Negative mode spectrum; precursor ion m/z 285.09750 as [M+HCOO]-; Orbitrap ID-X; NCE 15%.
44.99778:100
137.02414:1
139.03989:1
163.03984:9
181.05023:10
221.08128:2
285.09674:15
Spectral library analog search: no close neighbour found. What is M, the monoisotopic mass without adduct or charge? 240.0998. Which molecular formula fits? C12H16O5. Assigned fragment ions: 181.05023 C9H9O4-, 163.03984 C9H7O3-. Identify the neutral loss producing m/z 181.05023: C4H8O3. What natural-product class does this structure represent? Terpenoids > Meroterpenoids. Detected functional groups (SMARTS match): ketone, alcohol, epoxide. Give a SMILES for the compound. C1=C(C2OC2C(C)(C)O)C(O)C2OC2(C)C1=O. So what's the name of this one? Acremine I. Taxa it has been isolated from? Acremonium byssoides.
